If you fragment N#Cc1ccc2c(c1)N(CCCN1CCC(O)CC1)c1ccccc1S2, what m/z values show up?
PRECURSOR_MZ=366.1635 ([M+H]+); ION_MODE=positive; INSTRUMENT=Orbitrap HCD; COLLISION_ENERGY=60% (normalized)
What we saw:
44.0492 (43), 53.0382 (2), 55.0538 (3), 70.0646 (7), 71.0486 (3), 96.0803 (5), 98.0959 (12), 100.0751 (3), 114.0908 (100), 124.1115 (3), 142.1221 (28), 154.0519 (2), 205.0756 (18), 237.0477 (10)
